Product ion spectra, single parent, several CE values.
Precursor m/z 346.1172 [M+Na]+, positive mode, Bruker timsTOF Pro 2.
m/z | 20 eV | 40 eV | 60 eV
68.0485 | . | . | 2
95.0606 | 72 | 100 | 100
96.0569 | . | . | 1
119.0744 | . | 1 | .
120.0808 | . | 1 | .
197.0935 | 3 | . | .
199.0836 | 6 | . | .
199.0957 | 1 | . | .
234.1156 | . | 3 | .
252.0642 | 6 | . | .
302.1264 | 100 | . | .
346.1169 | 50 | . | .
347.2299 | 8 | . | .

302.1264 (C17H17N3NaO+) is most intense at low collision energy but is overtaken by 95.0606 (C5H7N2+) at high collision energy.
1. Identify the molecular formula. C18H17N3O3
2. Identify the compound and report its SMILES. C1CC1c1oc(-c2ccccc2)nc1C(=O)OCc1cnn(C)c1
